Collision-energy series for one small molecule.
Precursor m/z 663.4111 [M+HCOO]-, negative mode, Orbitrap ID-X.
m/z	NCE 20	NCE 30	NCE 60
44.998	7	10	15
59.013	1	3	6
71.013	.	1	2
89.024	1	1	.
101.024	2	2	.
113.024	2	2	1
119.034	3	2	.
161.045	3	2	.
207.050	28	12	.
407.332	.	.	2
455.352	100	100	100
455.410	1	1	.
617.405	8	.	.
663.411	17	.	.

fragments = 455.352 C30H47O3-; 207.050 C7H11O7-; 44.998 CHO2-
formula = C36H58O8
np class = Terpenoids / Triterpenoids
smiles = CC1(C)CCC2(C(=O)OC3OC(CO)C(O)C(O)C3O)CCC3(C)C(=CCC4C5(C)CCC(O)C(C)(C)C5CCC43C)C2C1
